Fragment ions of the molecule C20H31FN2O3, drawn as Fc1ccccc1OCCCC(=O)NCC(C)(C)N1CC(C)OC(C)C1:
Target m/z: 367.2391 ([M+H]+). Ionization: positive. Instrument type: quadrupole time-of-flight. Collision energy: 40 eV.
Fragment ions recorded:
Dominant [> 30 %]:
140.108
Intermediate [5–30 %]:
72.081	116.107	181.067	98.060	69.034	98.097	252.139	125.040	139.056
Minor [≤ 5 %]:
70.065	163.056
CCS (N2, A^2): 188.4
